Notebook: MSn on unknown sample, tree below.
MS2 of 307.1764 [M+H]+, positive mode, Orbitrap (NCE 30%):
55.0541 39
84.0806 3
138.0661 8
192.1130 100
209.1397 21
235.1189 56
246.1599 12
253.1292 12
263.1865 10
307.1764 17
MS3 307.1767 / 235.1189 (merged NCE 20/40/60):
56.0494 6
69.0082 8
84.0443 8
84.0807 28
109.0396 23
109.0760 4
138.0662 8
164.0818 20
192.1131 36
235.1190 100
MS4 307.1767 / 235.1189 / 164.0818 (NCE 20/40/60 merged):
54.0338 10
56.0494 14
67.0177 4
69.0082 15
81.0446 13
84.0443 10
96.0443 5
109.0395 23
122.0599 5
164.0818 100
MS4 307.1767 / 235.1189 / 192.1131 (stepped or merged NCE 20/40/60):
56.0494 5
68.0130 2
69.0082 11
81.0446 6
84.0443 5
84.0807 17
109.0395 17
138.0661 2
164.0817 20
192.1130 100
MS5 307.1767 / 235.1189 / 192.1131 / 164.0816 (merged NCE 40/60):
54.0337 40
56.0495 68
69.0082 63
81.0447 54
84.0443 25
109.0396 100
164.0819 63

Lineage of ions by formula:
C15H23N4O3+, minus C4H8O gives C11H15N4O2+, minus C3H5NO gives C8H10N3O+
C15H23N4O3+, minus C4H8O gives C11H15N4O2+, minus CHNO gives C10H14N3O+, minus C2H4 gives C8H10N3O+
1. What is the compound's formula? C15H22N4O3
2. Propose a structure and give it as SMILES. Cc1cc(=O)[nH]c(N2CCCC(NC(=O)OCC3CC3)C2)n1
